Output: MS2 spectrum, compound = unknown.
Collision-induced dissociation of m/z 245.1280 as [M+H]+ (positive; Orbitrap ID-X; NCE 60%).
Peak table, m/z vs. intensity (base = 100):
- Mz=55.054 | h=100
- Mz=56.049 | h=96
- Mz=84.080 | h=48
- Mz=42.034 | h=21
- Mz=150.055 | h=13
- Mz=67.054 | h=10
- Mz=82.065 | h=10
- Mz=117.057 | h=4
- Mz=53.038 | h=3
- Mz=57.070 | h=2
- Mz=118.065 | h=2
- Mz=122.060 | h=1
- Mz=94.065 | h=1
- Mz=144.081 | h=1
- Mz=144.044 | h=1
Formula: C14H16N2O2
Smiles: O=C(O)c1ccc2[nH]cc(C3CCNCC3)c2c1
Name: 3-(piperidin-4-yl)-1H-indole-5-carboxylic acid
